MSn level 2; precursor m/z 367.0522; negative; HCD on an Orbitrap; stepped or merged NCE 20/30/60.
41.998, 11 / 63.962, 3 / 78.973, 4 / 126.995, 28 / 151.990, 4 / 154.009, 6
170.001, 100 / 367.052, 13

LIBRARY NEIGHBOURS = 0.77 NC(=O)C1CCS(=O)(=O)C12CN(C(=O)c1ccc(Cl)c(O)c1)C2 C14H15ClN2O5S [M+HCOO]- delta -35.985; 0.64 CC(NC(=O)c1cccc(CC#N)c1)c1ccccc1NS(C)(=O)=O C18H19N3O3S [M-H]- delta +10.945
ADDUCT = [M-H]-
FORMULA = C16H17ClN2O4S
DIAGNOSTIC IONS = 41.998 = cyanate
RDBE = 9
CLASS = Benzene and substituted derivatives / Benzenesulfonamides
SMILES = C(Cc1ccc(S(N)(=O)=O)cc1)NC(=O)c1cc(Cl)ccc1OC
